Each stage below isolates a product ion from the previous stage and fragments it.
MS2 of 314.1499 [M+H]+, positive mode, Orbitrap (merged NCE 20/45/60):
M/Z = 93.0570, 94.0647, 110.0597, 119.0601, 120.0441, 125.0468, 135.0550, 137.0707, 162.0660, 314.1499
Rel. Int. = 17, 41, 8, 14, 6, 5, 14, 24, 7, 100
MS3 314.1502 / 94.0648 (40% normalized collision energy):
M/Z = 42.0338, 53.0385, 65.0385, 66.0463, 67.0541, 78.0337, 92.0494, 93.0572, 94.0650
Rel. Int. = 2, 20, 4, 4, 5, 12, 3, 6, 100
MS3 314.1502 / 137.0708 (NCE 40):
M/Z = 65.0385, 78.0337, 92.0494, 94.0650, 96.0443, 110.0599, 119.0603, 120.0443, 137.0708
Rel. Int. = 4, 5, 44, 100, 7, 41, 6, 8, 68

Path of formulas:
C17H20N3O3+, minus C11H12N2O3 gives C6H8N+
C17H20N3O3+, minus C10H11NO2 gives C7H9N2O+
Give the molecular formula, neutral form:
C17H19N3O3
Structure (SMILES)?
CCOc1ccc(C=NNC(=O)c2ccc(C)nc2)cc1OC
